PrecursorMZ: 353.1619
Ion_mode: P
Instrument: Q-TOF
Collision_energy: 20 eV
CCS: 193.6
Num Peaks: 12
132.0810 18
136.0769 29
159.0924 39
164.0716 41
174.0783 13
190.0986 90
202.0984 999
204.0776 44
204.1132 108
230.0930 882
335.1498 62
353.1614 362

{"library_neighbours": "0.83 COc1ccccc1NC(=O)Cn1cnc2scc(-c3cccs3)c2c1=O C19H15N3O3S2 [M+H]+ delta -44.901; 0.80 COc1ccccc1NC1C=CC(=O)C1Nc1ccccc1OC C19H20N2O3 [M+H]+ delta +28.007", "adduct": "[M+H]+", "neutral_mass": "352.1535", "candidate_formulas": "C8H23ClF2N8O3 (-1.0 ppm), C12H25F4N2O3P (+2.1 ppm), C19H20N4O3 (+3.1 ppm), C13H22F2N4O5 (-3.4 ppm), C18H24O7 (+6.9 ppm); 56 CHNOPSFCl formulas within 10 ppm", "formula": "C19H20N4O3", "precursor_ion": "C19H21N4O3+", "fragments": "230.0930 C12H12N3O2+; 204.1132 C11H14N3O+; 202.0984 C11H12N3O+", "smiles": "n1cn(-c2cc(C)ccc2C)n(CC(=O)Nc2ccccc2OC)c1=O"}
